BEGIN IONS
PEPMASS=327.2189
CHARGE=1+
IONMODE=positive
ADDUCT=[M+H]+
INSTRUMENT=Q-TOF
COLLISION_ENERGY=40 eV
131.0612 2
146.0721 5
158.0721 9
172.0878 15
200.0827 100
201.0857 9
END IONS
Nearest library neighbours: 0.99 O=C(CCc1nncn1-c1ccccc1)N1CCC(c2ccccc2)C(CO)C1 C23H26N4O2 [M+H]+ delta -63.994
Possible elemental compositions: C11H28ClFN8 (+2.1 ppm), C18H31ClN2O (-2.7 ppm), C19H26N4O (+2.9 ppm), C16H32F2O2S (+7.7 ppm), C13H31ClN4O3 (+9.7 ppm); 19 CHNOPSFCl formulas within 10 ppm
Composition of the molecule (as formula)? C19H26N4O
Which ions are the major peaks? 200.0827 C11H10N3O+; 172.0878 C10H10N3+; 158.0721 C9H8N3+; 146.0721 C8H8N3+
Substructures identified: amide, benzene ring
In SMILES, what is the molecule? CCC1CCCCCN1C(=O)CCc1nncn1-c1ccccc1
What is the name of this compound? 1-(2-ethylazepan-1-yl)-3-(4-phenyl-4H-1,2,4-triazol-3-yl)propan-1-one
